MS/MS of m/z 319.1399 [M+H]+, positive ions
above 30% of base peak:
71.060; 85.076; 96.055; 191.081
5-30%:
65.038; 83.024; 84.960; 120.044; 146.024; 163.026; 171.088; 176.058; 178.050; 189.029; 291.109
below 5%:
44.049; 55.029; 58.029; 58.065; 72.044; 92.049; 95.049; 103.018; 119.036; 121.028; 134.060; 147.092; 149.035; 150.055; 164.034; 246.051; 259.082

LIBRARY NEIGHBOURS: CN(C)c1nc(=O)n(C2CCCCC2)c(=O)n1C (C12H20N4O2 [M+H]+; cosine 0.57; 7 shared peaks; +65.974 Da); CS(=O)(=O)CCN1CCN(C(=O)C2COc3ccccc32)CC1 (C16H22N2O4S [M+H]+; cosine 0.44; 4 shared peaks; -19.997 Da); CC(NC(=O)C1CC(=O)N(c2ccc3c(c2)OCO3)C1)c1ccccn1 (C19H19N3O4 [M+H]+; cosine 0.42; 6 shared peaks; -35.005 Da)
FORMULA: C15H18N4O4
FRAGMENTS: 291.109 C13H15N4O4+, 171.088 C6H11N4O2+, 65.038 C5H5+
SMILES: CCOC(=O)c1ccc(Oc2nc(OC)nc(N(C)C)n2)cc1
NAME: ethyl 4-{[4-(dimethylamino)-6-methoxy-1,3,5-triazin-2-yl]oxy}benzoate
INSTRUMENT: Orbitrap ID-X
COLLISION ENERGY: NCE 60
